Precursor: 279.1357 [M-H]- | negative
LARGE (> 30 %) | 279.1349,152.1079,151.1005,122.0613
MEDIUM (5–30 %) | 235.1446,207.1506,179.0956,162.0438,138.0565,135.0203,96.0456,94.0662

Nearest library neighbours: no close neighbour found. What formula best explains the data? C14H20N2O4. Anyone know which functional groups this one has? carboxylic acid, amide. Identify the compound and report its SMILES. C1CC1N(CC(=O)O)C(=O)c1cc(C(CC)CC)no1. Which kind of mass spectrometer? Bruker timsTOF Pro 2. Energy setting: 20 eV. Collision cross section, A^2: 169.4.
